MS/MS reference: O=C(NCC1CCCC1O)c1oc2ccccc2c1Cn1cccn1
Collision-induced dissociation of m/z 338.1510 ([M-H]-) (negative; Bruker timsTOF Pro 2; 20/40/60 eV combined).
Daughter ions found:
strong (>30%): 197.0722 338.1518 170.0617
medium (5-30%): 169.0659 95.0509 140.0715 67.0311 117.0349
weak (<5%): 143.0506 196.0642 93.0355
